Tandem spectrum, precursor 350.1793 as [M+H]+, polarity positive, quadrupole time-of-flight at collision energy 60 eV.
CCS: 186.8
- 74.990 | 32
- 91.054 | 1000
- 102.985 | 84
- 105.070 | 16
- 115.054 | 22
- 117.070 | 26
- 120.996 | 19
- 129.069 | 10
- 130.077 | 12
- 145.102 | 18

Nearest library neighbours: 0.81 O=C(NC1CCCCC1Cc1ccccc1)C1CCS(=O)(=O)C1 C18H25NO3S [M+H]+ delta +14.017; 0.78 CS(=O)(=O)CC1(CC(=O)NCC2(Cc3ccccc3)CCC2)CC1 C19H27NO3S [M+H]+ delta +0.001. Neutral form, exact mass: 349.1712. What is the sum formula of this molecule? C19H27NO3S. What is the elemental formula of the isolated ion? C19H28NO3S+. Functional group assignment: amide; sulfone; benzene ring. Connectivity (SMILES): O=C(CCS(=O)(=O)C1CCCC1)NCC1(c2ccccc2)CCC1.
